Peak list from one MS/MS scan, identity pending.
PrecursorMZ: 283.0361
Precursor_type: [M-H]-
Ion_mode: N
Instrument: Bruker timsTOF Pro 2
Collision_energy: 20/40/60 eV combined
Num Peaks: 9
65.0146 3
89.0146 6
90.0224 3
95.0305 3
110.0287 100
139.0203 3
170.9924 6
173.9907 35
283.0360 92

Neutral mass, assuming [M-H]-: 283.0361 + 1.0073 = 284.0434 Da.
Elemental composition C12H10F2N2O2S (+1.0 ppm, RDBE 8), picked from 50 formulas within 10 ppm.
What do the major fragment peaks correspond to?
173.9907 C5H3FN2O2S-, loss of C7H6F
170.9924 C7H4FO2S-, loss of C5H5FN2
89.0146 C5HN2-, loss of C7H8F2O2S
Bond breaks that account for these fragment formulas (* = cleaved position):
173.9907 *S(=O)(=O)Nc1ccncc1F
170.9924 *S(=O)(=O)Cc1cccc(F)c1
89.0146 *Nc1ccncc1*
The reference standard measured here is 1-(3-fluorophenyl)-N-(3-fluoropyridin-4-yl)methanesulfonamide, C12H10F2N2O2S, O=S(=O)(Cc1cccc(F)c1)Nc1ccncc1F.
